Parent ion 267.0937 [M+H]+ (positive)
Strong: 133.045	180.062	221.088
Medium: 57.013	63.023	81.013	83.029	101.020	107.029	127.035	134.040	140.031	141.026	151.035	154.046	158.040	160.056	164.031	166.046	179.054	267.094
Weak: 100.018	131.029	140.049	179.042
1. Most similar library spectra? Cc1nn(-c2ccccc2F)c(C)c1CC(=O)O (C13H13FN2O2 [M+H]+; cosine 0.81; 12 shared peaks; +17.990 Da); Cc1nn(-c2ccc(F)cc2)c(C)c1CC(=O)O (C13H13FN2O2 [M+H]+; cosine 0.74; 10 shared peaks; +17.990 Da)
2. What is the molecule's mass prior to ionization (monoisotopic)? 266.0867
3. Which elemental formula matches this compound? C13H12F2N2O2
4. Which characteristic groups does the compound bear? carboxylic acid, benzene ring, pyrazole, aryl fluoride
5. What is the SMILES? Cc1nn(-c2ccc(F)cc2F)c(C)c1CC(=O)O
6. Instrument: Orbitrap ID-X, MSn scans merged into one pseudo-MS2
7. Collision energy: stepped or merged NCE 20/40/45/60
